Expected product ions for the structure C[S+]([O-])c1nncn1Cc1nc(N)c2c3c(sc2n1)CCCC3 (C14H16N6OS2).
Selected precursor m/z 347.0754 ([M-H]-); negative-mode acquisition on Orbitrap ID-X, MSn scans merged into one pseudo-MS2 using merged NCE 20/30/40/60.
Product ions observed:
87.9736;0.10
114.9844;0.59 C2HN3OS-
174.0130;0.14 C8H4N3S-
176.0411;0.13 C9H8N2S-
202.0442;0.23 C10H8N3S-
258.0815;0.10
332.0519;1.00 C13H12N6OS2-
347.0753;0.68 C14H15N6OS2-
